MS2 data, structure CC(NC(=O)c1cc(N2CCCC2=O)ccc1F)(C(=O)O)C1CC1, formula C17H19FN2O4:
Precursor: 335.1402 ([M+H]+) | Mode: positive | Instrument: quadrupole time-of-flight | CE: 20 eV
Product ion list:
mz 113.060 intensity 6 "C6H9O2+" / mz 206.061 intensity 100 "C11H9FNO2+" / mz 223.088 intensity 70 "C11H12FN2O2+" / mz 289.135 intensity 17 "C16H18FN2O2+" / mz 335.141 intensity 17 "C17H20FN2O4+"
CCS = 176.8
